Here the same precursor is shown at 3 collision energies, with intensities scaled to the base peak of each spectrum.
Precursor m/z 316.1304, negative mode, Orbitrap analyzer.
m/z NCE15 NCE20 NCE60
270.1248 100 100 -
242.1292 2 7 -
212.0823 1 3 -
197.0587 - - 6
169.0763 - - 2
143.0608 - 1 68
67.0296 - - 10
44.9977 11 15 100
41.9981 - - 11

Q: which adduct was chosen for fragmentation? [M+HCOO]-
What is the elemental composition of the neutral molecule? C15H17N3O2
Canonical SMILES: CC(NC(=O)C1(O)CC1)c1ccc(-n2ccnc2)cc1
